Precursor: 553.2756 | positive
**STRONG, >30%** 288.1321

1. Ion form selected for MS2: [2M+Na]+
2. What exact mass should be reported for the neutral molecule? 265.1426
3. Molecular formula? C13H19N3O3
4. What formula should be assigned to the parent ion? C26H38N6NaO6+
5. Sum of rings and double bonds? 6
6. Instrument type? Bruker timsTOF Pro 2
7. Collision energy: 40 eV
8. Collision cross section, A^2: 244.9
